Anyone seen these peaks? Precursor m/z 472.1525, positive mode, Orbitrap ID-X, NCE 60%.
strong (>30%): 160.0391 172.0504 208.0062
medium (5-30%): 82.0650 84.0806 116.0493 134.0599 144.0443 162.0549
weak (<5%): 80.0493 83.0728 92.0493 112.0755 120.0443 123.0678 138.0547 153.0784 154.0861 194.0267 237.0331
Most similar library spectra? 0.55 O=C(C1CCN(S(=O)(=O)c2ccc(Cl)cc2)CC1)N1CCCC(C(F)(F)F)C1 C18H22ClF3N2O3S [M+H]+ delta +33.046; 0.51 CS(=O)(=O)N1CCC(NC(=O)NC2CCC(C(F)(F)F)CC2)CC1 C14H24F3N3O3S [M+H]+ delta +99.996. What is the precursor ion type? [M+H]+. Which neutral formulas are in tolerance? C13H24Cl2F5N9 (+0.1 ppm), C23H25N3O6S (-2.5 ppm), C15H32ClF2N3O5S2 (+2.6 ppm), C16H32Cl2FNO9 (+3.0 ppm); 150 CHNOPSFCl formulas within 5 ppm. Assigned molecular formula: C23H25N3O6S. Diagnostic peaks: 84.0806 = tetrahydropyridinium (piperidine type). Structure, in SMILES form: O=S(=O)(c1ccc2[nH]c(=O)ccc2c1)N1CCC(C(=O)Nc2ccc(OC)cc2OC)CC1.
